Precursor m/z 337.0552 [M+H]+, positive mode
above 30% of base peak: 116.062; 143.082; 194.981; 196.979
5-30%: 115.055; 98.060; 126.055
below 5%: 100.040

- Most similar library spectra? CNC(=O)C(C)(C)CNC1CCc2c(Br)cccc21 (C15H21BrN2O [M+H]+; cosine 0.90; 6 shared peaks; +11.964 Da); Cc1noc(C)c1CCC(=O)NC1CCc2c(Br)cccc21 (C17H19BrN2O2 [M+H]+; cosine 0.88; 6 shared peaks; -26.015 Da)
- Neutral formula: C15H17BrN2O2
- Assign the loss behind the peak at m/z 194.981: C6H10N2O2
- Please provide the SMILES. CN1CC(C(=O)NC2CCc3c(Br)cccc32)CC1=O
- Which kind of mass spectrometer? Bruker timsTOF Pro 2
- Which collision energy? 20/40/60 eV combined
- Collision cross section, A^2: 177.8
